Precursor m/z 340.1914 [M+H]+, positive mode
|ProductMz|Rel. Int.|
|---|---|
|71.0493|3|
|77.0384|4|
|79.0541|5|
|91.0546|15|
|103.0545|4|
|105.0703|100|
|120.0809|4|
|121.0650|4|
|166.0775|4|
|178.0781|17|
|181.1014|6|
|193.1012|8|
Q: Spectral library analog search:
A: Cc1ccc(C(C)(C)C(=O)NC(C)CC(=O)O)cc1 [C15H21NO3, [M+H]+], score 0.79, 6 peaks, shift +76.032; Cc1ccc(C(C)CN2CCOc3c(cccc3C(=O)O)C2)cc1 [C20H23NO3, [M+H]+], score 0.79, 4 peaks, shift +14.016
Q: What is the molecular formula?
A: C21H25NO3
Q: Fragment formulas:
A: 178.0781 C14H10+; 105.0703 C8H9+; 91.0546 C7H7+
Q: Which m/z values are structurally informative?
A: 91.0546 = benzyl/tropylium; 77.0384 = phenyl
Q: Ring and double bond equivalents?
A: 10
Q: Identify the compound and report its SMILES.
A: C1(CC(=O)NCc2cccc(COCc3ccccc3)c2)CCCO1
Q: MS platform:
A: Bruker timsTOF Pro 2
Q: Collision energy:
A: 40 eV
Q: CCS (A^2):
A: 180.8
